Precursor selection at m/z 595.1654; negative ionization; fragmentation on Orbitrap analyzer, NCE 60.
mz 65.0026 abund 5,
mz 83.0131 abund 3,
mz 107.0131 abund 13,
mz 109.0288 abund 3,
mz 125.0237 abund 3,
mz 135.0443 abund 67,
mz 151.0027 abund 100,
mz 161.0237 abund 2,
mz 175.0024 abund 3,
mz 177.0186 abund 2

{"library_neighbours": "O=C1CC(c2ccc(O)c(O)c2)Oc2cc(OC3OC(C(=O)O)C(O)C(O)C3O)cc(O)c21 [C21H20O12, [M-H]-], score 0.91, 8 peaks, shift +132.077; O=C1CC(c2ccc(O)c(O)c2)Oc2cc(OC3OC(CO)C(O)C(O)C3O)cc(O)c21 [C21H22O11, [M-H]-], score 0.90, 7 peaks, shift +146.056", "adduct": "[M-H]-", "formula": "C27H32O15", "class": "Flavonoids", "groups": "ketone; phenol; alcohol; glycoside; benzene ring", "smiles": "CC1OC(OC2C(Oc3cc(O)c4c(c3)OC(c3ccc(O)c(O)c3)CC4=O)OC(CO)C(O)C2O)C(O)C(O)C1O", "name": "Neoeriocitrin", "reported_from": "Citrus maxima, Citrus trifoliata, Citrus wilsonii, Citrus reticulata and 4 more"}
